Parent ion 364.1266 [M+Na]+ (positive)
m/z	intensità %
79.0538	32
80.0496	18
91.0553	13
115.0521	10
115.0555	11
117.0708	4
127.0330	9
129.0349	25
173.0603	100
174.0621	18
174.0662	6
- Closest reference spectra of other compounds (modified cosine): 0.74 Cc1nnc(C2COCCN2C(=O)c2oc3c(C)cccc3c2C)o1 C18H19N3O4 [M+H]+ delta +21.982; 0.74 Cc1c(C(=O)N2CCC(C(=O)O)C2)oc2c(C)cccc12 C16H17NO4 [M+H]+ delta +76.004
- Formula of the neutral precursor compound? C18H19N3O4
- What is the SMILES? CCc1ccc2occ(C(=O)N3CCOCC3c3noc(C)n3)c2c1
- MS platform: Bruker timsTOF Pro 2
- CE: 60 eV
- Collision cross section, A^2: 193.0
